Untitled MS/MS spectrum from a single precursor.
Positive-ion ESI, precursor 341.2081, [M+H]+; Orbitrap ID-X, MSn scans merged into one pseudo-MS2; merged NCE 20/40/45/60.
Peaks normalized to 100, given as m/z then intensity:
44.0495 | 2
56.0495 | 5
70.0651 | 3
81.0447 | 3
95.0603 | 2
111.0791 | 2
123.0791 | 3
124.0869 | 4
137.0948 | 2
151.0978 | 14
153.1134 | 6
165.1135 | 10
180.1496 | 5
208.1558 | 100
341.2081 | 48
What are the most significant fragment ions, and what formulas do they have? 208.1558 C10H18N5+, 165.1135 C8H13N4+, 151.0978 C7H11N4+. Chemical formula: C18H24N6O. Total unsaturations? 10. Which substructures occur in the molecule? urea; benzene ring; piperazine. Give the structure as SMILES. Cc1cccc(NC(=O)N2CCN(c3cnnc(N(C)C)c3)CC2)c1.
